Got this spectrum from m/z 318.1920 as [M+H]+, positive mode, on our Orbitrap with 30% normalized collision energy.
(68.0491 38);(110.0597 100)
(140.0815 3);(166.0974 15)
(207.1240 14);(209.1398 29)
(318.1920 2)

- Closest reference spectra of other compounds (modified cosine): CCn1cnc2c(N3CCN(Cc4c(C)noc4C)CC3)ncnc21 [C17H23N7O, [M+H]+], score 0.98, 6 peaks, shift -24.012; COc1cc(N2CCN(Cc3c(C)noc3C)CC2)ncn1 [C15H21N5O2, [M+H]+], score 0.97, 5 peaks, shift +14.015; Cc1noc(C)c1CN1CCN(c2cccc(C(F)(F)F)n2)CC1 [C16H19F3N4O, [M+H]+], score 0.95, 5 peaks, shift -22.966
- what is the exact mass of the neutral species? 317.1852
- Empirical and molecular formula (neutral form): C16H23N5O2
- Precursor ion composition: C16H24N5O2+
- Assign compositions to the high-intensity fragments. 209.1398 C10H17N4O+; 110.0597 C6H8NO+; 68.0491 C4H6N+
- Which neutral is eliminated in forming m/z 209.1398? C6H7NO
- Can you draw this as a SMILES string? c1(C)cc(OC)nc(N2CCN(Cc3c(C)noc3C)CC2)n1
